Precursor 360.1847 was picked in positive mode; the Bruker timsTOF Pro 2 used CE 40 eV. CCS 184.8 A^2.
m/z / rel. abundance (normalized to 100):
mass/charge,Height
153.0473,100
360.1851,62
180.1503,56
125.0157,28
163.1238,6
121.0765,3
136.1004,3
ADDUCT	[M+H]+
NEUTRAL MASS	359.1764
PRECURSOR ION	C20H27ClN3O+
FORMULA	C20H26ClN3O
RDBE	9
SMILES	c1cc(Cl)cc(C(C)(C)C(=O)N2CCCC(Cc3nccn3C)C2)c1
